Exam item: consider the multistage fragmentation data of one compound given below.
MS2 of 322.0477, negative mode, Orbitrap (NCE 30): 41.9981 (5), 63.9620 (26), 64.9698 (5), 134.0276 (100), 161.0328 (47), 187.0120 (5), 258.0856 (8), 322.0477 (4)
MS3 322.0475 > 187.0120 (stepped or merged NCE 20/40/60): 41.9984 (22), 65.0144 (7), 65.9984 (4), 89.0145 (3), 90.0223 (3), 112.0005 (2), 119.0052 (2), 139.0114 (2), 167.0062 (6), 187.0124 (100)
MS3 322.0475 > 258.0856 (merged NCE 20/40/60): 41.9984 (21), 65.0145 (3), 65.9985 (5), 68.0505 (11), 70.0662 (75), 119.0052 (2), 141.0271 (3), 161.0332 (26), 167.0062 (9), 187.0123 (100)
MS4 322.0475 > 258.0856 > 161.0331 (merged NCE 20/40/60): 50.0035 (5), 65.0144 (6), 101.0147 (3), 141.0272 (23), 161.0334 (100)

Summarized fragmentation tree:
C11H11F3N3O3S- -(C4H9NO2S)-> C7H2F3N2O-
C11H11F3N3O3S- -(O2S)-> C11H11F3N3O- -(C5H7NO)-> C6H4F3N2-
- Which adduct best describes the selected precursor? [M-H]-
- Elemental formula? C11H12F3N3O3S
- 2D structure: O=C(Nc1ccc(C(F)(F)F)nc1)N1CCS(=O)(=O)CC1
